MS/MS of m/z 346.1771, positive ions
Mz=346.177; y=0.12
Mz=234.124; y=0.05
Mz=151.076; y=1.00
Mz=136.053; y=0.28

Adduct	[M+H]+
Candidate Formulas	C12H29Cl2N5O2 (0.0 ppm), C18H23N3O4 (+2.8 ppm), C12H25F2N3O6 (-3.8 ppm), C18H23F4NO (-5.1 ppm); 48 CHNOPSFCl formulas within 10 ppm
Formula	C18H23N3O4
Rdbe	9
Smiles	COc1cccc(Cn2nccc2NC(=O)C2CCOCC2)c1OC
Instrument	Bruker timsTOF Pro 2
Collision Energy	20 eV
Ccs	183.8
